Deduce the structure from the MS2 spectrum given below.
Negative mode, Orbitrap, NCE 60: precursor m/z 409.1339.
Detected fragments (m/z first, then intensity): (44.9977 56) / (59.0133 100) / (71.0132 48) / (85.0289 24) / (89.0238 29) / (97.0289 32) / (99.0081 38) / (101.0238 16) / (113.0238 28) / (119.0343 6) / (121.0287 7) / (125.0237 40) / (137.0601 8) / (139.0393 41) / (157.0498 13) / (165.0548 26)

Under [M+HCOO]-, neutral M equals 409.1339 - 44.9982 = 364.1357 Da.
There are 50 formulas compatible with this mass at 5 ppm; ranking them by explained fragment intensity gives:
C12H16N10O4 +0.3 ppm, 100%
C16H25FO6S +0.3 ppm, 100%
C15H24O10 -3.4 ppm, 100%
C19H24O5S +3.4 ppm, 100%
C11H20N6O8 +3.9 ppm, 100%
Coverage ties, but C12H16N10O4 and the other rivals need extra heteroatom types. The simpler C15H24O10 is right (-3.4 ppm; RDBE 4).
Product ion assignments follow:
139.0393 C7H7O3-, loss of C9H18O9
125.0237 C6H5O3-, loss of C10H20O9
71.0132 C3H3O2-, loss of C13H22O10
59.0133 C2H3O2-, loss of C14H22O10; acetate or sugar cross-ring ion
44.9977 CHO2-, loss of C15H24O10
Spectrum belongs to Harpagide (C15H24O10); structure given as C1=COC(OC2OC(CO)C(O)C(O)C2O)C2C(C)(O)CC(O)C12O.
Natural-product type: Terpenoids > Monoterpenoids > Iridoids monoterpenoids
What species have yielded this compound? Scrophularia ningpoensis, Harpagophytum procumbens, Ajuga reptans, among others
